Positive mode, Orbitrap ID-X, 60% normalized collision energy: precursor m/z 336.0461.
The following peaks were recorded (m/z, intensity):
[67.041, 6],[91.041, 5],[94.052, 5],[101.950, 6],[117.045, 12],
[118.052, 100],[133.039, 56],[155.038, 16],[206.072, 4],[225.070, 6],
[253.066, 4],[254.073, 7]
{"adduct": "[M+H]+", "formula": "C14H10FN3O4S", "smiles": "O=C(O)c1cc(F)ccc1NS(=O)(=O)c1c[nH]c2ncccc12"}
